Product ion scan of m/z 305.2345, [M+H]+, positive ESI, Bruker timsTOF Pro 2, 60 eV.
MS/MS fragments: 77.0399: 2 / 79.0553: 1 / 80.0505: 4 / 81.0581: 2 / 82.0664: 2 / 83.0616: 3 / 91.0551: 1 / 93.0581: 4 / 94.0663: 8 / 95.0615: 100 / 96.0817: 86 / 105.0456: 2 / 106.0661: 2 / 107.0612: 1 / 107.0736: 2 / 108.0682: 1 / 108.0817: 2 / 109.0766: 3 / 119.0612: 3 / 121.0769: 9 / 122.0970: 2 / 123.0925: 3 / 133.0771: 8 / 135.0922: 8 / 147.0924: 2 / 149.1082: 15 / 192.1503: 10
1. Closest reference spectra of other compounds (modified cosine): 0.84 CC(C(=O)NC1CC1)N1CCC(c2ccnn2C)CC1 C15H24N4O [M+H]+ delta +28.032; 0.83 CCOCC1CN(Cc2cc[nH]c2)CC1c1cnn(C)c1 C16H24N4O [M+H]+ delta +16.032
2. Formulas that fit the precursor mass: C14H29FN4O2 (-0.8 ppm), C15H33N2O2P (-2.4 ppm), C17H28N4O (+3.0 ppm), C14H32N4OS (-8.1 ppm); 8 CHNOPSFCl formulas within 10 ppm
3. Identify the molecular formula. C17H28N4O
4. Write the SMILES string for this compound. CC(C(=O)NC1CCCC1)N1CCC(c2ccnn2C)CC1
